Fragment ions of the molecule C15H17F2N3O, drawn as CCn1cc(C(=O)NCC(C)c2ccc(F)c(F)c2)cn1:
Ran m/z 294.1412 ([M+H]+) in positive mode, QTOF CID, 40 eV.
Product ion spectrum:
tall (over 30%):
127.0357 [C7H5F2+], 123.0555 [C6H7N2O+], 95.0240 [C4H3N2O+]
short (up to 5%):
97.0762 [C5H9N2+], 101.0199
Ion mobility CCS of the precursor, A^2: 167.9
